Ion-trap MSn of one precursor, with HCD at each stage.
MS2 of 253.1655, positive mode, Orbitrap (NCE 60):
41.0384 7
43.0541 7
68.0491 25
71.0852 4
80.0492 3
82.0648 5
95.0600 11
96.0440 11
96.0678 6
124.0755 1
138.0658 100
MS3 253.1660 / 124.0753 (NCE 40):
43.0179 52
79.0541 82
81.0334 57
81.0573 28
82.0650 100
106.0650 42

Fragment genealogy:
C12H21N4O2+, minus C5H11N3O gives C7H10NO+
Adduct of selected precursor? [M+H]+
Neutral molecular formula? C12H20N4O2
Identify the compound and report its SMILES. CC(C)CCNC(=O)C1CCn2c(n[nH]c2=O)C1
